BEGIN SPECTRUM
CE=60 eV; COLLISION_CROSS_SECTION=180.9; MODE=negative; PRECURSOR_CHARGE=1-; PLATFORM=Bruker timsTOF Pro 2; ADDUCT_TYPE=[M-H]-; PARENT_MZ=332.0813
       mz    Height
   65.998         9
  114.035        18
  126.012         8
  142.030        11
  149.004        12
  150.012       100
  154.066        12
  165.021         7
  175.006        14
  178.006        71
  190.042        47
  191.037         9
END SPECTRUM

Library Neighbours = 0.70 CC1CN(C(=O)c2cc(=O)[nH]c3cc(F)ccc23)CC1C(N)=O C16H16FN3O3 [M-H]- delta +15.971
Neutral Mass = 333.0880
Formula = C16H16ClN3O3
Fragments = 191.037 C10H8ClN2-; 175.006 C9H4ClN2-; 65.998 C3NO-
Smiles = Cc1nn(-c2ccc(Cl)cc2)cc1C(=O)N(CC(=O)O)C1CC1
